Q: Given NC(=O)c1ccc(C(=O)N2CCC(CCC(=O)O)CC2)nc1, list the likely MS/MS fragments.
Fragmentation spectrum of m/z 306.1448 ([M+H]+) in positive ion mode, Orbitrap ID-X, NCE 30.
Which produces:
+++ [> 30 %]: 139.0501; 167.0451; 288.1342. ++ [5–30 %]: 69.0698; 115.0865; 122.0964; 178.0610; 270.1237; 306.1447. + [≤ 5 %]: 95.0854; 98.0600; 105.0697; 123.0803; 140.1069; 161.0378; 166.0611; 221.0721; 242.1284.
